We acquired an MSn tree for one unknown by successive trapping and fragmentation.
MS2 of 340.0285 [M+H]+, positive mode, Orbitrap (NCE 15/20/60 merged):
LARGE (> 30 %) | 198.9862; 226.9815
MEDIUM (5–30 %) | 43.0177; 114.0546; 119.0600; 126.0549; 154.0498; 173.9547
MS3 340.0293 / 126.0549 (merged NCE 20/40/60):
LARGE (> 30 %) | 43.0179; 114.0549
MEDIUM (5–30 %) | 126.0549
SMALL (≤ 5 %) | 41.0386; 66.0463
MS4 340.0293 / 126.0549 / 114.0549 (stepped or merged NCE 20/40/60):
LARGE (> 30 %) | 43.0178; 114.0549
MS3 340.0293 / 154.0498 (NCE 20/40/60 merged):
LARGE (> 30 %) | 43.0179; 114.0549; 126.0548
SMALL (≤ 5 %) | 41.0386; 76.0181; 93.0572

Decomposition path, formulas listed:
C13H15BrN3O3+, minus C7H7BrN2O gives C6H8NO2+, minus C gives C5H8NO2+
C13H15BrN3O3+, minus C6H7BrN2 gives C7H8NO3+
Best-fit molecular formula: C13H14BrN3O3
Q: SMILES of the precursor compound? c1(COCC(=O)N(C)c2ccc(Br)cn2)cc(C)on1
